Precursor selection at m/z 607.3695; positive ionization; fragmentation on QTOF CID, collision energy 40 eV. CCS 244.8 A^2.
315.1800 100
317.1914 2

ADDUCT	[2M+Na]+
FORMULA	C15H24N4O2
FRAGMENTS	315.1800 C15H24N4NaO2+
RDBE	6
